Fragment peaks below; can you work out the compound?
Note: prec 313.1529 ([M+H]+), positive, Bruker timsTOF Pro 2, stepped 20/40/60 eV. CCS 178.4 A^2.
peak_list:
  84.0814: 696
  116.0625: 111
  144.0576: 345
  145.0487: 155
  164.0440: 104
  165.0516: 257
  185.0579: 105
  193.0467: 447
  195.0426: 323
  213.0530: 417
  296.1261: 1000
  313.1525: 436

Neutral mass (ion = [M+H]+): 313.1529 - 1.0073 = 312.1456 Da.
Taking C16H19F3N2O from the 36 candidates at 10 ppm (+2.2 ppm error, RDBE 7).
Subformula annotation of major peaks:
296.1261 C16H17F3NO+, loss of ammonia (H3N)
213.0530 C11H8F3O+, loss of C5H12N2
195.0426 C11H6F3+, loss of C5H14N2O
193.0467 C11H7F2O+, loss of C5H13FN2
144.0576 C10H8O+, loss of C6H12F3N2
116.0625 C9H8+, loss of C7H12F3N2O
84.0814 C5H10N+, loss of C11H10F3NO; tetrahydropyridinium (piperidine type)
Fragment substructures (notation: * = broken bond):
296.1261 *C1CCCN(C(=O)C2CC2c2cccc(C(F)(F)F)c2)C1
213.0530 *C(=O)C1CC1c1cccc(C(F)(F)F)c1
144.0576 *C(=O)C1CC1c1cccc(*)c1
116.0625 *c1cccc(C2CC2*)c1
Identified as O=C(C1CC1c1cccc(C(F)(F)F)c1)N1CCCC(N)C1 (molecular formula C16H19F3N2O).
